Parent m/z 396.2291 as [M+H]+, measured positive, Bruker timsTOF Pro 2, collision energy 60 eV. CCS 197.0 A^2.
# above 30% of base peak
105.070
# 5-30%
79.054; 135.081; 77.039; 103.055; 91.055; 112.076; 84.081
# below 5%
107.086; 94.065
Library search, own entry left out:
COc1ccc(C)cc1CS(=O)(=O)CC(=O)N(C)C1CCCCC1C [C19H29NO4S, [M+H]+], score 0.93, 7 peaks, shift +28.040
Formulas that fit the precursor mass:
C23H29N3O3 (+2.4 ppm), C15H33N5O5S (+4.0 ppm), C17H34ClN3O5 (+7.9 ppm), C15H30FN5O6 (+9.6 ppm); 53 CHNOPSFCl formulas within 10 ppm
Predicted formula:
C23H29N3O3
Which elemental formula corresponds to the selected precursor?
C23H30N3O3+
Diagnostic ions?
91.055 = benzyl/tropylium, 84.081 = tetrahydropyridinium (piperidine type), 77.039 = phenyl
SMILES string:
COc1cc(C)ccc1CNC(=O)N1CCC(C(=O)NCc2ccccc2)CC1
